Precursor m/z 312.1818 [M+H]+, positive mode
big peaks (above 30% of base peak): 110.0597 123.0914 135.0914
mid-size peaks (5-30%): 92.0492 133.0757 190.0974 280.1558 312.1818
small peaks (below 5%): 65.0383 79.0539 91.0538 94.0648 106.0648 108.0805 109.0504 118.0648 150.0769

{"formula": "C17H21N5O", "fragments": "280.1558 C16H18N5+; 190.0974 C10H12N3O+; 135.0914 C8H11N2+; 133.0757 C8H9N2+; 123.0914 C7H11N2+", "groups": "amide, pyridine, pyrimidine", "smiles": "CN(C)c1ncccc1CNC(=O)c1ncnc2c1CCCC2", "instrument": "Orbitrap ID-X", "collision_energy": "NCE 20/30/60 merged"}
